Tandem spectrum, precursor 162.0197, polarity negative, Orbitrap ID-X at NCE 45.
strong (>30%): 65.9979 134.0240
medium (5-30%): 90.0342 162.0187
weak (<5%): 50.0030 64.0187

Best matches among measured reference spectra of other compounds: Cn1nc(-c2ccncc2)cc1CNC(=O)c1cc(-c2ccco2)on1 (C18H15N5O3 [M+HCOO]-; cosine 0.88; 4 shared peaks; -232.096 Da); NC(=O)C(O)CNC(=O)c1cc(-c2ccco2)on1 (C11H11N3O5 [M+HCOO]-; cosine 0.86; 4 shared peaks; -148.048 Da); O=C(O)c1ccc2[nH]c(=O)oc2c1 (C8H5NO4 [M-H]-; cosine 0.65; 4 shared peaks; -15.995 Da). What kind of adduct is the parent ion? [M-H]-. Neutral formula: C8H5NO3. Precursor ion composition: C8H4NO3-. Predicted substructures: lactam; ketone; phenol; benzene ring. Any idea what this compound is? 6-hydroxy-2,3-dihydro-1H-indole-2,3-dione. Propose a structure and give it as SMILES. O=C1Nc2cc(O)ccc2C1=O.
